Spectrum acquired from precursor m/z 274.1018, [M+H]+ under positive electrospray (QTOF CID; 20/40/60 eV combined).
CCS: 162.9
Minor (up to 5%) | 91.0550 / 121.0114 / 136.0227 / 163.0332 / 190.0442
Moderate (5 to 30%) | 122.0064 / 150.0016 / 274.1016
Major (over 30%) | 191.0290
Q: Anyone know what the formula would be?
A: C14H15N3OS
Q: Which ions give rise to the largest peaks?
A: 191.0290 C9H7N2OS+
Q: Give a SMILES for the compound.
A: Cn1cc(C(=O)N2CC3(CC3)C2)c(-c2cccs2)n1
